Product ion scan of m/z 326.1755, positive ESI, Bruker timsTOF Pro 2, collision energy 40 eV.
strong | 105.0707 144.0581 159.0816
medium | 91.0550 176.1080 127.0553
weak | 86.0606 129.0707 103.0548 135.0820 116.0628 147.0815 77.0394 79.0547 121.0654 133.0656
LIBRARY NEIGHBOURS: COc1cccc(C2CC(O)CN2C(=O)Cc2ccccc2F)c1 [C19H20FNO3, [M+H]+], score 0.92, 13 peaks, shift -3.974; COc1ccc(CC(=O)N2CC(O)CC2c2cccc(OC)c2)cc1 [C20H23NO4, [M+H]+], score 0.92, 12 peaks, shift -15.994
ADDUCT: [M+H]+
FORMULA: C20H23NO3
DIAGNOSTIC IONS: 91.0550 = benzyl/tropylium
SMILES: COc1cccc(C2CC(O)CN2C(=O)CCc2ccccc2)c1
